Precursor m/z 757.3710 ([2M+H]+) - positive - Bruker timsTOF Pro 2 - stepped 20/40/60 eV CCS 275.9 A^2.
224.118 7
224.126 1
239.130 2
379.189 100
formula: C20H22N6O2
name: 6-[(3S)-3-({[3,4'-bipyridin]-6-yl}amino)pyrrolidin-1-yl]-1,3-dimethyl-1,2,3,4-tetrahydropyrimidine-2,4-dione
smiles: Cn1c(N2CCC(Nc3ccc(-c4ccncc4)cn3)C2)cc(=O)n(C)c1=O
